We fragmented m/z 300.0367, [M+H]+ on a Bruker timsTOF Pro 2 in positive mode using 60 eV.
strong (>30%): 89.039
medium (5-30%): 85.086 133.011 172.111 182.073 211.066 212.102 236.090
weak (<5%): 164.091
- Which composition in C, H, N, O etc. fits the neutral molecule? C12H13NO4S2
- Compound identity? (3R)-3-(1-benzothiophene-2-sulfonamido)butanoic acid
- Molecular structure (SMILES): CC(CC(=O)O)NS(=O)(=O)c1cc2ccccc2s1
